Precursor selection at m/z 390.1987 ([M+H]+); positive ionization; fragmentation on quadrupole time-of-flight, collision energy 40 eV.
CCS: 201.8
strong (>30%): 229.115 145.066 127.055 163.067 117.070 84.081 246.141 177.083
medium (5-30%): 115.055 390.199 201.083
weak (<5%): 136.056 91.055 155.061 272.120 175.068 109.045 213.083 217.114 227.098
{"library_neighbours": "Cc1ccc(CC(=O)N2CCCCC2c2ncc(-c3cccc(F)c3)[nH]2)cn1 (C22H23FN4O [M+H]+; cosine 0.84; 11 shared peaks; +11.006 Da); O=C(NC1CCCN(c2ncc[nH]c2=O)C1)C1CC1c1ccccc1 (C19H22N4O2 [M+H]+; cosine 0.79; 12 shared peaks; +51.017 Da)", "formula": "C24H24FN3O", "precursor_ion": "C24H25FN3O+", "fragments": "229.115 C14H14FN2+, 163.067 C9H8FN2+, 145.066 C10H9O+, 117.070 C9H9+, 84.081 C5H10N+", "rdbe": "14", "groups": "amide, benzene ring, piperidine, imidazole, aryl fluoride", "smiles": "O=C(C1CC1c1ccccc1)N1CCCCC1c1nc(-c2cccc(F)c2)c[nH]1", "name": "2-[4-(3-fluorophenyl)-1H-imidazol-2-yl]-1-[(1S,2S)-2-phenylcyclopropanecarbonyl]piperidine"}
